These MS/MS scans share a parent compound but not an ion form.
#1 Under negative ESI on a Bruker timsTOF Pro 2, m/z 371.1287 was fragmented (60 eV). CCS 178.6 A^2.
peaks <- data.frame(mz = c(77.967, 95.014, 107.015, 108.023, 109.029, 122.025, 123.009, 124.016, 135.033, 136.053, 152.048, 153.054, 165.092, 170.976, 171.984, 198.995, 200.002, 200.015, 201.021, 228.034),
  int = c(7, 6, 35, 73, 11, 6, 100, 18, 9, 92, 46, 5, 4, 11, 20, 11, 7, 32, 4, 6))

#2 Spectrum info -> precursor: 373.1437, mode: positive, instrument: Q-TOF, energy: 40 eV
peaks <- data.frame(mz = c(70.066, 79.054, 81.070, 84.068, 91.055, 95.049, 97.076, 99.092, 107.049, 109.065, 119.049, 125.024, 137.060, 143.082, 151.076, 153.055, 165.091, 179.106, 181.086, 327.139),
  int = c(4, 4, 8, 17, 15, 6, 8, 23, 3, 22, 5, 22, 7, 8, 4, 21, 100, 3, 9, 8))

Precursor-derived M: 372.1360 from 371.1287 as [M-H]-; 372.1364 from 373.1437 as [M+H]+.
Formula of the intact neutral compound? C16H24N2O6S. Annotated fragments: from the [M-H]- precursor, 228.034 C9H10NO4S-, 165.092 C10H13O2-, 136.053 C8H8O2-, 95.014 C5H3O2-, 77.967 NO2S-. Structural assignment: CCOc1ccc(S(=O)(=O)N2CCN(CC(=O)O)CC2)cc1OCC.
